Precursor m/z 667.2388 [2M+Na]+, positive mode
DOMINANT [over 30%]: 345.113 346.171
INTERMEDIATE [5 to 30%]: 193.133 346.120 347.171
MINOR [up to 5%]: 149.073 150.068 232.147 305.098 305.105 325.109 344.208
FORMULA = C15H16F2N4O2
FRAGMENTS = 345.113 C15H16F2N4NaO2+
SMILES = CCC(=O)Nc1cccc(C(=O)Nc2c(C(F)F)n[nH]c2C)c1
NAME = N-[3-(difluoromethyl)-5-methyl-1H-pyrazol-4-yl]-3-propanamidobenzamide
INSTRUMENT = Bruker timsTOF Pro 2
COLLISION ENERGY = stepped 20/40/60 eV
CCS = 246.3
